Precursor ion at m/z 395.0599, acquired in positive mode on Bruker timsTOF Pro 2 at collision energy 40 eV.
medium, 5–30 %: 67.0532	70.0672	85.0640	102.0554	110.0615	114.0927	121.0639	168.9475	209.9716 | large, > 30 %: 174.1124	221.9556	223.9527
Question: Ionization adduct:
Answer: [M+H]+
Question: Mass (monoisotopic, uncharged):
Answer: 394.0528
Question: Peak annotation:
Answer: 221.9556 C9H5BrNO+, 174.1124 C8H16NO3+, 114.0927 C6H12NO+, 102.0554 C4H8NO2+, 70.0672 C4H8N+
Question: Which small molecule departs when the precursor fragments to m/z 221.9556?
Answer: C8H15NO3
Question: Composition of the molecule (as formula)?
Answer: C17H19BrN2O4
Question: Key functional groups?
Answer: carboxylic acid; amide; benzene ring; indole; aryl bromide
Question: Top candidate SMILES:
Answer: O=C(O)CCN(C(=O)c1cc2cc(Br)ccc2[nH]1)C1CCOCC1
